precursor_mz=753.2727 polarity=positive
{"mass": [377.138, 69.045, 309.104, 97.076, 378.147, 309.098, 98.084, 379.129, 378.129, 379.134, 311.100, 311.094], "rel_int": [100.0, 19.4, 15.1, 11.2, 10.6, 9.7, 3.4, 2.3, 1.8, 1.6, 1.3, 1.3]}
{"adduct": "[2M+H]+", "formula": "C16H20N6O3S", "fragments": "98.084 C5H10N2+, 97.076 C5H9N2+, 69.045 C3H5N2+", "rdbe": "10", "smiles": "CCc1noc2ncc(S(=O)(=O)N3CCN(C)C(c4ncc[nH]4)C3)cc12", "instrument": "Bruker timsTOF Pro 2", "collision_energy": "stepped 20/40/60 eV"}
